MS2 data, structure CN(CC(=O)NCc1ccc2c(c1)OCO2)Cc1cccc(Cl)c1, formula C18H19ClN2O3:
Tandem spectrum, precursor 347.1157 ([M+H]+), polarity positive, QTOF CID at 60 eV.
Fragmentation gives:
m/z,Abund
77.0387,281
79.0544,83
89.0388,111
99.0001,57
105.0339,129
125.0158,999
135.0447,733
CCS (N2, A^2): 184.9
